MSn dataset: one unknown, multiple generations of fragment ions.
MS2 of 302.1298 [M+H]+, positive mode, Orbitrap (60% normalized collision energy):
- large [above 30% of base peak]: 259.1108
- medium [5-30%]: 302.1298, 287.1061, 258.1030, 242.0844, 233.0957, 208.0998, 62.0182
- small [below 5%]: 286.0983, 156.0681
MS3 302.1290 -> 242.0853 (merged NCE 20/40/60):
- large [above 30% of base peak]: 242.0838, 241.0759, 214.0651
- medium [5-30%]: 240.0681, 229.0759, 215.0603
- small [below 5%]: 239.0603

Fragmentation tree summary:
C19H16N3O+ -(C2H6NO)-> C17H10N2+
Formula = C19H15N3O
Smiles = COc1cccc(-c2cc(-c3ccccc3)nc(N)c2C#N)c1
Name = 2-amino-4-(3-methoxyphenyl)-6-phenylnicotinonitrile
